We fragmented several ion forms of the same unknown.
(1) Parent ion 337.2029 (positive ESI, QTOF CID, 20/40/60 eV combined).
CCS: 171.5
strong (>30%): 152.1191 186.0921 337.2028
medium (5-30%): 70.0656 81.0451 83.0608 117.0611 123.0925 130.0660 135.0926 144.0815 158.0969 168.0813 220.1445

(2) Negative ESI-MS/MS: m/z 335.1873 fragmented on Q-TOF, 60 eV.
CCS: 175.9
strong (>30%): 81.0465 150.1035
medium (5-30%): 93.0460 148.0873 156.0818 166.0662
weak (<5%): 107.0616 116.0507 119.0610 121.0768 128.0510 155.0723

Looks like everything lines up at 336.1956 from 337.2029 as [M+H]+, 336.1946 from 335.1873 as [M-H]- neutral.
formula	C20H24N4O
fragments	from the [M-H]- precursor, 166.0662 C12H8N-, 156.0818 C11H10N-, 150.1035 C8H12N3-, 148.0873 C8H10N3-, 81.0465 C4H5N2-
smiles	O=C(CCCc1c[nH]c2ccccc12)N1CCCC(c2ccn[nH]2)C1
